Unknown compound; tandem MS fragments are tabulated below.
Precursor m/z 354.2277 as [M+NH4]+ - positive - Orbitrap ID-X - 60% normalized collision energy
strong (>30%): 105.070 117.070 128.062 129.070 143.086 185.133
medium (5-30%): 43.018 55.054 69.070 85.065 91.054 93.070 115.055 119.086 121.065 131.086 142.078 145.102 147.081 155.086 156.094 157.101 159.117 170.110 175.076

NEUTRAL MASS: 336.1937
FORMULA: C19H28O5
CLASS: Prenol lipids / Terpene lactones
NP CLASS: Terpenoids > Sesquiterpenoids > Germacrane sesquiterpenoids
SMILES: C=C1C(=O)OC2CC(C)=C(C(C)CCCO)C(OC(=O)C(C)C)C12
NAME: 6-O-Isobutyrylbritannilactone
